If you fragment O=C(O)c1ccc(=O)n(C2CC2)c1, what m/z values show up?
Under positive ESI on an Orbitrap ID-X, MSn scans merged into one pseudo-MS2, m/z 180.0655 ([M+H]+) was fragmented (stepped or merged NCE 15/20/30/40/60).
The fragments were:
41.0385 → 9;
51.0228 → 6;
78.0336 → 5;
79.0175 → 3;
112.0391 → 3;
122.0235 → 9;
134.0599 → 5;
140.0341 → 34;
162.0549 → 7;
180.0655 → 100
